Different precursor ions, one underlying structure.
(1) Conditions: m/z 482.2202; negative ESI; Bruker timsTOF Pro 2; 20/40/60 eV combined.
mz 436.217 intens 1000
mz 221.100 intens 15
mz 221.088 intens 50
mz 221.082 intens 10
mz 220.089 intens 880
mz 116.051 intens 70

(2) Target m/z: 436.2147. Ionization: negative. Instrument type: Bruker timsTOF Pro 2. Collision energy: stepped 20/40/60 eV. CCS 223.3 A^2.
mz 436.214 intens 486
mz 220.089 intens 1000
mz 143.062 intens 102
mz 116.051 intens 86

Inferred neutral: 437.2220 from 482.2202 as [M+HCOO]-; 437.2220 from 436.2147 as [M-H]-
{"formula": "C27H27N5O", "fragments": "from the [M-H]- precursor, 220.089 C14H10N3-, 143.062 C9H7N2-, 116.051 C8H6N-", "smiles": "c1ccccc1CN1CCC(NC(=O)c2cn(-c3ccccc3)nc2-c2cccnc2)CC1"}
